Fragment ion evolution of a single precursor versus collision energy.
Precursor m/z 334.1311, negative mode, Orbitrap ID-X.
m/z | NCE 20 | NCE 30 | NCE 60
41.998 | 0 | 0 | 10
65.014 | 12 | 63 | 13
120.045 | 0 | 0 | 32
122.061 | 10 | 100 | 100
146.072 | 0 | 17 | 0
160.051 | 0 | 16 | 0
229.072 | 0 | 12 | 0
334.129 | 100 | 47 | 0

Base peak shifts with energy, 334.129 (C18H16N5O2-) first, then 122.061 (C7H8NO-) at the top of the ramp.
Which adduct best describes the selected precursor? [M-H]-. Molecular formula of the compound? C18H17N5O2. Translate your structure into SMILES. Cc1ccc(O)cc1Nc1ccnc(Nc2cccc(C(N)=O)c2)n1. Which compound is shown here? Lck inhibitor 2.
